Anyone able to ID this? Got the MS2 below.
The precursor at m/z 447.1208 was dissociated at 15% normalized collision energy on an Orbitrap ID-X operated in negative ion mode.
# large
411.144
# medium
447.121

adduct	[M+Cl]-
neutral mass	412.1511
precursor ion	C22H19ClF3N4O-
fragments	411.144 C22H18F3N4O-
neutral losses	ClH (hydrogen chloride) to 411.144
formula	C22H19F3N4O
rdbe	14
groups	amide; benzene ring; piperidine; pyrimidine; aryl fluoride
smiles	C1CCN(c2ccnc(-c3ccc(F)cc3)n2)CC1C(=O)Nc1cc(F)cc(F)c1
